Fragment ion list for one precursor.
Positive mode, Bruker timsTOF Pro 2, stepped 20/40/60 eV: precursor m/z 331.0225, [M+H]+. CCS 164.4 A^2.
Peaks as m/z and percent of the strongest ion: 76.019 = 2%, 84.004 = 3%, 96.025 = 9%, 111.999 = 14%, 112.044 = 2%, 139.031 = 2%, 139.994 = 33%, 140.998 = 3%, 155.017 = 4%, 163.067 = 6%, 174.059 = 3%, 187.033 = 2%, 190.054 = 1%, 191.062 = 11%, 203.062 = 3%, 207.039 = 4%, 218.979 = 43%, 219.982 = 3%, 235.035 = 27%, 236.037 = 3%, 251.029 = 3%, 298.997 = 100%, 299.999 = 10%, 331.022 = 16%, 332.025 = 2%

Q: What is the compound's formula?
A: C12H11FN2O4S2
Q: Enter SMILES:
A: COC(=O)c1scc(C)c1S(=O)(=O)Nc1ncccc1F
